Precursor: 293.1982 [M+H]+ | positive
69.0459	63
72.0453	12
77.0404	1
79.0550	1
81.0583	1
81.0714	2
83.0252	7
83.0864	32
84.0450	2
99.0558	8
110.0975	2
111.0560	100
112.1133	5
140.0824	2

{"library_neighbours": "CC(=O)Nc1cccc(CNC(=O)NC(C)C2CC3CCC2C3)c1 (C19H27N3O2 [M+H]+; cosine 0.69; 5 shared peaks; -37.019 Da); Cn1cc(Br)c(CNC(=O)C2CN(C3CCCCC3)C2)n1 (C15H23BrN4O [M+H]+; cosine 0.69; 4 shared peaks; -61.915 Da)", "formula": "C15H24N4O2", "smiles": "Cc1noc(CCNC(=O)C2CN(C3CCCCC3)C2)n1", "instrument": "Bruker timsTOF Pro 2", "collision_energy": "60 eV", "ccs": "170.2"}
